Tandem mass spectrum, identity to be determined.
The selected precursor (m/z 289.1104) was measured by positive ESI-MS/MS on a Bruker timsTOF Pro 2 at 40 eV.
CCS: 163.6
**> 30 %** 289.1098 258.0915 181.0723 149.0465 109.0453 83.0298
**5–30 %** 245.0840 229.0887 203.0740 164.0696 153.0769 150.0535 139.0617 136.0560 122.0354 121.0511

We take [M+H]+, so the intact neutral weighs 289.1104 - 1.0073 = 288.1031 Da.
formula_candidates=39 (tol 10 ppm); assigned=C14H13FN4O2; error=+3.0 ppm; rdbe=10
Fragments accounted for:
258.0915 C13H11FN4O+, loss of CH3O
229.0887 C12H10FN4+, loss of C2H4O2
181.0723 C7H9N4O2+, loss of C7H5F
139.0617 C5H7N4O+, loss of C9H7FO
121.0511 C5H5N4+, loss of C9H9FO2
109.0453 C7H6F+, loss of C7H8N4O2; fluorobenzyl
83.0298 C5H4F+, loss of C9H10N4O2
Our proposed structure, COCc1cc(Oc2cc(F)ccc2C)n2ncnc2n1, matches the formula C14H13FN4O2.
Remember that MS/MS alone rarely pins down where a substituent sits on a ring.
